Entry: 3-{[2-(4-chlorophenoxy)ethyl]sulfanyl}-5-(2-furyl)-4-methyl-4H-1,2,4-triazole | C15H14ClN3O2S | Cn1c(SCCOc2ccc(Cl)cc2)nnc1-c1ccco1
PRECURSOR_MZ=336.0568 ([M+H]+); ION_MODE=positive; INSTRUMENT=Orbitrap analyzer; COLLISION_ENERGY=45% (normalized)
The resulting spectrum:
**below 5%** 119.0603	175.0866	119.0491	336.0570	139.0057
**5-30%** 108.0443	127.0308	91.0541	155.0258	180.0227	208.0540	120.0569	109.0647	94.0286
**above 30% of base peak** 181.0305	182.0383
